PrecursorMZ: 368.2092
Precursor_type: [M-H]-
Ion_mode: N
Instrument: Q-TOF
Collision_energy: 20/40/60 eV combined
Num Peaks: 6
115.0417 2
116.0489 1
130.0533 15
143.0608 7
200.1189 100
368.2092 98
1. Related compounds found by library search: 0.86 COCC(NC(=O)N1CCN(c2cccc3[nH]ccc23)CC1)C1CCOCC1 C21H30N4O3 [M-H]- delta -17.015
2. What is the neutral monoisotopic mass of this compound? 369.2165
3. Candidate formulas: C20H27N5O2 (0.0 ppm), C12H31N7O4S (+1.8 ppm), C15H30F3N5S (-2.5 ppm), C19H32ClN3O2 (-5.0 ppm), C15H25F2N9 (-9.8 ppm); 33 CHNOPSFCl formulas within 10 ppm
4. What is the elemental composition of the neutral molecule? C20H27N5O2
5. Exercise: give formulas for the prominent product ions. 200.1189 C12H14N3-, 143.0608 C9H7N2-, 130.0533 C8H6N2-
6. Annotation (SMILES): O=C(CNC(=O)N1CCN(c2cccc3[nH]ccc23)CC1)N1CCCCC1
